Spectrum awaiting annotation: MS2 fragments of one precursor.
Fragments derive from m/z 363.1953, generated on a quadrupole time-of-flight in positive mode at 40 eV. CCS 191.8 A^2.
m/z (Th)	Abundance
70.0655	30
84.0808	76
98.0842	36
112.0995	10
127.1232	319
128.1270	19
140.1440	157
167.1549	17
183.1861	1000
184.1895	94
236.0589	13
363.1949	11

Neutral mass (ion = [M+H]+): 363.1953 - 1.0073 = 362.1880 Da.
Taking C19H27ClN4O from the 56 candidates at 10 ppm (+1.9 ppm error, RDBE 8).
Annotated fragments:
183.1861 C11H23N2+, loss of C8H5ClN2O
140.1440 C9H18N+, loss of C10H10ClN3O
127.1232 C7H15N2+, loss of C12H13ClN2O
98.0842 C5H10N2+, loss of C14H18ClN2O
84.0808 C5H10N+, loss of C14H18ClN3O
70.0655 C4H8N+, loss of C15H20ClN3O
Annotation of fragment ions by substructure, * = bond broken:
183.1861 *CN1CCN(CCC(C)(C)C)CC1
127.1232 *CCN1CCN(C*)CC1
These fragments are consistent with 6-chloro-2-{[4-(3,3-dimethylbutyl)piperazin-1-yl]methyl}-3,4-dihydroquinazolin-4-one, C19H27ClN4O (CC(C)(C)CCN1CCN(Cc2nc3ccc(Cl)cc3c(=O)[nH]2)CC1).
